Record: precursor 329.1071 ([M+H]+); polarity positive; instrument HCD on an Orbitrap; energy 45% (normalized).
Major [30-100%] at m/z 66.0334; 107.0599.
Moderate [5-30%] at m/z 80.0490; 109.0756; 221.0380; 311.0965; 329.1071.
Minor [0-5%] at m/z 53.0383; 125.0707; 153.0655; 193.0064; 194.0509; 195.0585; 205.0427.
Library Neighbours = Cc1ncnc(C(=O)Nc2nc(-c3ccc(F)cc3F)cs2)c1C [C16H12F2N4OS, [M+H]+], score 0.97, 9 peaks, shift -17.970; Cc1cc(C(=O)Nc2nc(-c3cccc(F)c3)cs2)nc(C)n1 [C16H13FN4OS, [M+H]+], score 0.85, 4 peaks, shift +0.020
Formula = C16H16N4O2S
Precursor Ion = C16H17N4O2S+
Groups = amide, benzene ring, thiazole, pyrimidine
Smiles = CCOc1ccc2nc(NC(=O)c3ncnc(C)c3C)sc2c1
